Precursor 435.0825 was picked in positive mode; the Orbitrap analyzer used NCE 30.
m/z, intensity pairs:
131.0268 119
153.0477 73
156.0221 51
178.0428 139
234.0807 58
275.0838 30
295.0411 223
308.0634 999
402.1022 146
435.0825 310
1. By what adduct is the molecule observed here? [M+H]+
2. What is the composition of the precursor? C18H20ClN6OS2+
3. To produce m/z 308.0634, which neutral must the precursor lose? C6H6ClN
4. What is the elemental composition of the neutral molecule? C18H19ClN6OS2
5. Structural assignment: Cc1cc(C)nc(SCc2nnc(SCC(=O)Nc3cccc(Cl)c3)n2C)n1
